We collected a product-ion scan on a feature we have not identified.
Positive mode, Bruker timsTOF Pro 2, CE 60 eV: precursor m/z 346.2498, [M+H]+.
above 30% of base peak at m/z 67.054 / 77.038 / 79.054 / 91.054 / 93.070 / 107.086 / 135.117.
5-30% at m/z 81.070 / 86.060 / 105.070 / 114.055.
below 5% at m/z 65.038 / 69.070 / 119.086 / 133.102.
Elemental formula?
C20H31N3O2
Structure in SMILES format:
C(C)(C)(C)c1noc(CCC(=O)N(C)C2C3CC4CC(C3)CC2C4)n1
